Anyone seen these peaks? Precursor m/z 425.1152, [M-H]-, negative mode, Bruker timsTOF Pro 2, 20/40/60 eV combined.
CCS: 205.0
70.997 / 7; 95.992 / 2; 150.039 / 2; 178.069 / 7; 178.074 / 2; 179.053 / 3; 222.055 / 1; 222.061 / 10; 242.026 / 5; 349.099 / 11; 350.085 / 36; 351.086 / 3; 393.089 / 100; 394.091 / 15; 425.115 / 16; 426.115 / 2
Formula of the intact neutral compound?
C20H21F3N2O3S
Fragmentation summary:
393.089 C19H16F3N2O2S-, 349.099 C18H16F3N2S-
Which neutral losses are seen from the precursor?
CH4O (methanol) to 393.089
Predicted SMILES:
O(C)C(=O)C1(NC(=O)Cc2csc(-c3ccc(C(F)(F)F)cc3)n2)CCCCC1
